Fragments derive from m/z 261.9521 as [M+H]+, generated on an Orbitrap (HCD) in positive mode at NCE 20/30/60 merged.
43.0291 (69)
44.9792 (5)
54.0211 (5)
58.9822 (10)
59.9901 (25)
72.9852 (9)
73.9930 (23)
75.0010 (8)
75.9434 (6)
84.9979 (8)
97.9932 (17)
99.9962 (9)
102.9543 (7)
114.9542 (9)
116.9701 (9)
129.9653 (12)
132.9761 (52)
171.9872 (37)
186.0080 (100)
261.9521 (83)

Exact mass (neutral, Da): 260.9449. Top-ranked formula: C5H3N5O2S3. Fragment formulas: 132.9761 C2H3N3S2+; 129.9653 C3H2N2S2+; 116.9701 C3H3NS2+; 99.9962 C2H2N3S+; 97.9932 C3H2N2S+. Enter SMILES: s1c([N+](=O)[O-])cnc1Sc1nnc(N)s1.
